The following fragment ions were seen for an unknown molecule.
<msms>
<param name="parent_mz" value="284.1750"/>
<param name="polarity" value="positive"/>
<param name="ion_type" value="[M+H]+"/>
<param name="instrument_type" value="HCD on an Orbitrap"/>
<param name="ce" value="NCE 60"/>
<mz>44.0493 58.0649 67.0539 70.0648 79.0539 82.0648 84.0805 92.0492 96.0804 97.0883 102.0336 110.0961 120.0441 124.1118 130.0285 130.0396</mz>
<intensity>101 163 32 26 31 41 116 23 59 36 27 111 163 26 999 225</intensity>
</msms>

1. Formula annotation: C17H21N3O
2. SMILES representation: C12CCCN(C)C1CCN(C(=O)c1cccc(C#N)c1)C2
